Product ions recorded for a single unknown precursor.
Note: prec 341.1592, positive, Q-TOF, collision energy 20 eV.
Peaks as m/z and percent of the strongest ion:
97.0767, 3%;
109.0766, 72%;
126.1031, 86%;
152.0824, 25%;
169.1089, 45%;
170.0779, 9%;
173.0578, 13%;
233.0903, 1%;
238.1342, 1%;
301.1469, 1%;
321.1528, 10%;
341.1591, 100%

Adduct [M+H]+ -> M = 341.1592 - 1.0073 = 340.1519 Da
The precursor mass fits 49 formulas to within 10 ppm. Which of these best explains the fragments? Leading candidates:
C11H17FN10O2 -0.2 ppm, 100%
C16H19F3N4O +2.4 ppm, 99%
C9H16F4N10 +7.0 ppm, 100%
Although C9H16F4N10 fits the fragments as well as C16H19F3N4O does, the formula is C16H19F3N4O (+2.4 ppm, RDBE 8).
Fragment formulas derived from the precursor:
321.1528 C16H19F2N4O+, loss of hydrogen fluoride (FH)
173.0578 C9H8F3+, loss of C7H12N4O
170.0779 C9H10F2N+, loss of C7H10FN3O
169.1089 C7H13N4O+, loss of C9H7F3
152.0824 C7H10N3O+, loss of C9H10F3N
126.1031 C6H12N3+, loss of C10H8F3NO
109.0766 C6H9N2+, loss of C10H11F3N2O
Likely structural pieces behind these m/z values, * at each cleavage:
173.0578 *C(C)c1ccc(C(F)(F)F)cc1
169.1089 *NC(=O)NCCc1ccnn1C
152.0824 *C(=O)NCCc1ccnn1C
126.1031 *NCCc1ccnn1C
Pretty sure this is CC(NC(=O)NCCc1ccnn1C)c1ccc(C(F)(F)F)cc1 - formula checks out as C16H19F3N4O.
